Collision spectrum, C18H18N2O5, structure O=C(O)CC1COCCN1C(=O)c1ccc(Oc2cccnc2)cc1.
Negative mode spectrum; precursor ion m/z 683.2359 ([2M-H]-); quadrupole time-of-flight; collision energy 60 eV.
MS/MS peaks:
170.0613 | 16
212.0715 | 4
214.0505 | 6
239.0823 | 45
255.0782 | 2
297.1245 | 100
341.1142 | 17
